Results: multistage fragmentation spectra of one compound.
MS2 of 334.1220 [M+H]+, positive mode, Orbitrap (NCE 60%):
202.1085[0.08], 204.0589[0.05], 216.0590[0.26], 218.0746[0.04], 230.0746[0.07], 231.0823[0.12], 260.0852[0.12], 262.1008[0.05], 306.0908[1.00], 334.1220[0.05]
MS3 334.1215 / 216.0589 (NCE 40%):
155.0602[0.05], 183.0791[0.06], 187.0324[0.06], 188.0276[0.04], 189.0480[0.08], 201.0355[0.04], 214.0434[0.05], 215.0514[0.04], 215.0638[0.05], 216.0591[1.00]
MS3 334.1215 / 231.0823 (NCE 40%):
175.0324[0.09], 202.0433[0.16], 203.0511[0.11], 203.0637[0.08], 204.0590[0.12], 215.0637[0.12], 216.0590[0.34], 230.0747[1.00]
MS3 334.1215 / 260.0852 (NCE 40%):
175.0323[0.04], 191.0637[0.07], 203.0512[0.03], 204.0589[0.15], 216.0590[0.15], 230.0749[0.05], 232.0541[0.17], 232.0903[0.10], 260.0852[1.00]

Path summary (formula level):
C16H20N3O3S+, minus C5H10O3 gives C11H10N3S+
C16H20N3O3S+, minus C4H7O3 gives C12H13N3S+
C16H20N3O3S+, minus C3H6O2 gives C13H14N3OS+
Which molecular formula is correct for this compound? C16H19N3O3S. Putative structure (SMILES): CCOC(=O)C1CCc2sc3ncnc(N4CCOCC4)c3c21.
